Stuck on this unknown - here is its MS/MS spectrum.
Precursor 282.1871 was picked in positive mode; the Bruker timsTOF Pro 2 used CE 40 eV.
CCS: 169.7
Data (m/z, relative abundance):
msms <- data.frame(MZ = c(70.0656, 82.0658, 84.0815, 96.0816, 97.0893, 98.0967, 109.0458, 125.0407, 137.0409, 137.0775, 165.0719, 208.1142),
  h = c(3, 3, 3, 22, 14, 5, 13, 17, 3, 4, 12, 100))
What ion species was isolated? [M+H]+
What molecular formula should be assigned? C16H24FNO2
Compound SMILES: CC(C)(O)CCN1CCC(Oc2cccc(F)c2)CC1
